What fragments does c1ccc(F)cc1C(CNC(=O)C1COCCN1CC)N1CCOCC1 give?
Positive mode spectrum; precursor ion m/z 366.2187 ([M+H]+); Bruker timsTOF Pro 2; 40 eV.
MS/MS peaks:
peak_mz = 166.067; 138.072; 114.092; 84.082
Intensity = 0.04; 0.08; 1.00; 0.06
label = C9H9FNO+; C8H9FN+; C6H12NO+; C5H10N+
